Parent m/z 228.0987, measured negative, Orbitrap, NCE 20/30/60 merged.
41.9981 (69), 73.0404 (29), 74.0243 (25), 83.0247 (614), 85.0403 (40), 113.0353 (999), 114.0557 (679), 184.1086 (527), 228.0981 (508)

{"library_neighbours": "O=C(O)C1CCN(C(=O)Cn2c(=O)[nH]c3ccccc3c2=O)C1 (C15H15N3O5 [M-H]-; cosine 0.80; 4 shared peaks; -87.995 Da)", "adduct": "[M-H]-", "neutral_mass": "229.1063", "formula": "C9H15N3O4", "groups": "carboxylic acid, amide, primary amine, pyrrolidine", "smiles": "NCC(=O)NCC(=O)N1CCCC1C(=O)O", "name": "H-Gly-Gly-Pro-OH"}
